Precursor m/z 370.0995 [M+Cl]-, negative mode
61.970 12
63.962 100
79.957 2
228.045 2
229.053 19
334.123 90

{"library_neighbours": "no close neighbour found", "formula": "C16H21N3O3S", "fragments": "334.123 C16H20N3O3S-; 63.962 O2S-; 61.970 NOS-", "neutral_losses": "ClH (hydrogen chloride) to 334.123", "smiles": "Cc1cccc(CS(=O)(=O)Nc2cnn(C3CCOCC3)c2)c1", "instrument": "Orbitrap ID-X, MSn scans merged into one pseudo-MS2", "collision_energy": "stepped or merged NCE 15/20/40/60"}
